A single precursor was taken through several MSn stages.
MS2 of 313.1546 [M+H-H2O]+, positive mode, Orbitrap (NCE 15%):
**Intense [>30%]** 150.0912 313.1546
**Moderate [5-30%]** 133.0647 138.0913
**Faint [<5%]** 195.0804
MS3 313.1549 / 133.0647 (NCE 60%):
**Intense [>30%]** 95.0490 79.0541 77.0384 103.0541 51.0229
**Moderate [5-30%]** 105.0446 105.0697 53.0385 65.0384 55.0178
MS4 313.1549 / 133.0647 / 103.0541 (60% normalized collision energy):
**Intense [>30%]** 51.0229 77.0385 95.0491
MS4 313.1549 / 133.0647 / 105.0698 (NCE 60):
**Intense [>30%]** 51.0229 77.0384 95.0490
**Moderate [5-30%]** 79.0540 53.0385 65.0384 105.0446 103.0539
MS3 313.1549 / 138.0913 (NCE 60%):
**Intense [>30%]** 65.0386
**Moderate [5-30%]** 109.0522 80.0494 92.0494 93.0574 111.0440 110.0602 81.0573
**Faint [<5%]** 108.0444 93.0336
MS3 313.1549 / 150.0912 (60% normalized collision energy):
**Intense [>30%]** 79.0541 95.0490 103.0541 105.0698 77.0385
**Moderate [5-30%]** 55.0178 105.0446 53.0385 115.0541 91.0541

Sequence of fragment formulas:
C18H21N2O3+, minus C9H12N2O2 gives C9H9O+, minus CH2O gives C8H7+
C18H21N2O3+, minus C9H12N2O2 gives C9H9O+, minus CO gives C8H9+
C18H21N2O3+, minus C10H9NO2 gives C8H12NO+
C18H21N2O3+, minus C9H9NO2 gives C9H12NO+
{"formula": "C18H22N2O4", "smiles": "CCOc1ccc(NC(=O)NCC2(O)CCCc3occc32)cc1"}
